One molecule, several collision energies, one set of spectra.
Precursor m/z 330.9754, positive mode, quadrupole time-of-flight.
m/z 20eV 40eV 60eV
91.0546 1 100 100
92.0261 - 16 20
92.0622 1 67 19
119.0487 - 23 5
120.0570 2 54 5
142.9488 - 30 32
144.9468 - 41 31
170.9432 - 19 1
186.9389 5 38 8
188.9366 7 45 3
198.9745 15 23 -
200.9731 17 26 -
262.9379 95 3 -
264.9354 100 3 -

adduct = [M+H]+
fragments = 262.9379 C8H8BrO3S+, 198.9745 C8H8BrO+, 170.9432 C6H4BrO+, 142.9488 C5H4Br+, 120.0570 C8H8O+, 119.0487 C8H7O+, 92.0622 C7H8+, 91.0546 C7H7+
formula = C11H11BrN2O3S
smiles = CCOc1cc(S(=O)(=O)n2ccnc2)ccc1Br
name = 1-(4-bromo-3-ethoxybenzenesulfonyl)-1H-imidazole
